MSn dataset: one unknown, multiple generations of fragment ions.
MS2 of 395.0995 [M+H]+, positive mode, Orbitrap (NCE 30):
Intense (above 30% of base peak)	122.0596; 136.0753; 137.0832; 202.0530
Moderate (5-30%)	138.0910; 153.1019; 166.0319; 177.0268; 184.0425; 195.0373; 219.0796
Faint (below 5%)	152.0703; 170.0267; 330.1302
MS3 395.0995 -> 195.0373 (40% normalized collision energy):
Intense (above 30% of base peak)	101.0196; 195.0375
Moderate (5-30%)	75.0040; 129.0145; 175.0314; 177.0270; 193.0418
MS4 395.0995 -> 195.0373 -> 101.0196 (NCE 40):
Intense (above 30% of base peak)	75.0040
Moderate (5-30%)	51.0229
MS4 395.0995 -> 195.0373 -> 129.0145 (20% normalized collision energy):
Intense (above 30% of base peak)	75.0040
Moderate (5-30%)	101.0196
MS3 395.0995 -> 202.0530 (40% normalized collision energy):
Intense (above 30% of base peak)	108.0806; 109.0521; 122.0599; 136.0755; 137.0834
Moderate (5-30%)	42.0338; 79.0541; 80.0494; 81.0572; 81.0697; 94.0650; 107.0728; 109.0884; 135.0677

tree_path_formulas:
C14H18F3N4O4S+ -(C6H6F3N3O)-> C8H12NO3S+
Q: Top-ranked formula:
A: C14H17F3N4O4S
Q: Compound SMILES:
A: CNC(=O)C1CCS(=O)(=O)C12CN(C(=O)c1n[nH]c(C(F)(F)F)c1C)C2
